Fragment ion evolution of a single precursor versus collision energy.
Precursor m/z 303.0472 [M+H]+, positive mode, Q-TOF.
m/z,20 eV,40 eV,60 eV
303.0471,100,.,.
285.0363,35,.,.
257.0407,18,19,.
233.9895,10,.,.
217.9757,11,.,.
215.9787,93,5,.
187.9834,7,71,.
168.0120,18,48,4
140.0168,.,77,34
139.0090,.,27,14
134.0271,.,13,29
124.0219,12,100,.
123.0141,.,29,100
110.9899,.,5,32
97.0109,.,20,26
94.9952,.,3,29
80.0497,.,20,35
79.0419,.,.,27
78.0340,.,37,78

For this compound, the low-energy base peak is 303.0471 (C11H15N2O4S2+) and the high-energy base peak is 123.0141 (C6H5NS+).
Q: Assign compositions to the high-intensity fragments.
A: 285.0363 C11H13N2O3S2+, 257.0407 C10H13N2O2S2+, 215.9787 C7H6NO3S2+, 187.9834 C6H6NO2S2+, 168.0120 C7H6NO2S+, 140.0168 C6H6NOS+, 139.0090 C6H5NOS+, 134.0271 C4H8NO2S+
Q: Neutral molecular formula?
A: C11H14N2O4S2
Q: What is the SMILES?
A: O=C(O)CSc1ccc(S(=O)(=O)N2CCCC2)cn1
